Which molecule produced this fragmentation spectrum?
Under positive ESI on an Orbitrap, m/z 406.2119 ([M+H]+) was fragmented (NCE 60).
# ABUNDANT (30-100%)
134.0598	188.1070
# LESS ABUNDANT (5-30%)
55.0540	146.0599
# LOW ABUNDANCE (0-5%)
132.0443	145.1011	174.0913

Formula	C24H27N3O3
Class	Organic acids and derivatives > Carboxylic acids and derivatives
Smiles	COc1ccc2[nH]cc(CCNC(=O)C(C(C)C)N3Cc4ccccc4C3=O)c2c1
Name	EiM08-27874
